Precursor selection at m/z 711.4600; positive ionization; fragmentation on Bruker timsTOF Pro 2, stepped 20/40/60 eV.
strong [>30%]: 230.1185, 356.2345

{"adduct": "[2M+H]+", "formula": "C21H29N3O2", "fragments": "356.2345 C21H30N3O2+, 230.1185 C14H16NO2+", "smiles": "CCCn1c(C)c(C(=O)N2CC3CN(C)CC3C2)c2cc(OC)ccc21", "name": "3-[(3aR,6aS)-5-methyl-octahydropyrrolo[3,4-c]pyrrole-2-carbonyl]-5-methoxy-2-methyl-1-propyl-1H-indole"}
